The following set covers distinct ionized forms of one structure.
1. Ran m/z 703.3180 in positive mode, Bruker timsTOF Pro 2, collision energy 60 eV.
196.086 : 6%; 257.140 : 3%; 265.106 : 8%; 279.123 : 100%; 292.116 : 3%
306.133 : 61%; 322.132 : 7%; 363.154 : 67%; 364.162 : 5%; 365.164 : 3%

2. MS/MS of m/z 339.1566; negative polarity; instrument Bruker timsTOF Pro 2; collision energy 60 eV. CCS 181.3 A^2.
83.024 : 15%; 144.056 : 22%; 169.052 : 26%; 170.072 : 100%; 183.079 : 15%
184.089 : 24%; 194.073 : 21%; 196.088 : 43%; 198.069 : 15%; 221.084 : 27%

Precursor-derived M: 340.1644 from 703.3180 as [2M+Na]+, 340.1639 from 339.1566 as [M-H]-.
1. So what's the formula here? C17H20N6O2
2. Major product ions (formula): from the [2M+Na]+ precursor, 363.154 C17H20N6NaO2+; 279.123 C14H16N4NaO+; 265.106 C13H14N4NaO+; 257.140 C14H17N4O+; 196.086 C12H10N3+
3. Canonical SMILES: N1(Cc2nonc2C)CC(OC)CC1c1nc(-c2cccnc2)c[nH]1
